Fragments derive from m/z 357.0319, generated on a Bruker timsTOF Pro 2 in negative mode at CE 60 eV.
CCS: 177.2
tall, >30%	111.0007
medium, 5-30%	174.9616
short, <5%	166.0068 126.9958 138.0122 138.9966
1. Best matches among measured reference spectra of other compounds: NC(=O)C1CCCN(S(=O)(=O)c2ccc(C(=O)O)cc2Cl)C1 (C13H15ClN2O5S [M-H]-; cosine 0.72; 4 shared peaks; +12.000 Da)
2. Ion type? [M-H]-
3. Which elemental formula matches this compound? C14H15ClN2O5S
4. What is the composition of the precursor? C14H14ClN2O5S-
5. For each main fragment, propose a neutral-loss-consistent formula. 174.9616 C6H4ClO2S-; 126.9958 C6H4ClO-; 111.0007 C6H4Cl-
6. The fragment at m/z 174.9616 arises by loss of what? C8H10N2O3
7. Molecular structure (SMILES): O=C(O)c1ccc(S(=O)(=O)N2CC(=O)N(CC3CC3)C2)c(Cl)c1
